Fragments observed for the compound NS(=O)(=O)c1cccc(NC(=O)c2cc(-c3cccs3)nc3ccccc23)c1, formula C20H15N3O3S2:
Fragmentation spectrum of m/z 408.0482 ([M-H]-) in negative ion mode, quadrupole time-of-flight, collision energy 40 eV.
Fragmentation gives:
**large (above 30% of base peak)** 197.0031 210.0388
**medium (5-30%)** 133.0411 408.0487
**small (below 5%)** 153.9966
Ion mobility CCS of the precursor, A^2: 201.8
